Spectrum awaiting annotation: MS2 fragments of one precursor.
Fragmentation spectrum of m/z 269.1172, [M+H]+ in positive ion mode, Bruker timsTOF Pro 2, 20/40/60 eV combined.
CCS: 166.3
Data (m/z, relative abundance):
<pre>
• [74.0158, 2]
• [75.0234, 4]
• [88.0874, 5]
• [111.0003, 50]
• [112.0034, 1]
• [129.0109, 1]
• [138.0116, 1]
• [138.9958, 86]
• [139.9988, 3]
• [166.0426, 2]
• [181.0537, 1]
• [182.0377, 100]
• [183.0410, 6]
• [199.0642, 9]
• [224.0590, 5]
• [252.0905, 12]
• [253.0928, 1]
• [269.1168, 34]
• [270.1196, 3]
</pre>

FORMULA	C12H17ClN4O
NAME	N-(2-{[amino(ethylamino)methylidene]amino}ethyl)-4-chlorobenzamide
SMILES	CCNC(N)=NCCNC(=O)c1ccc(Cl)cc1
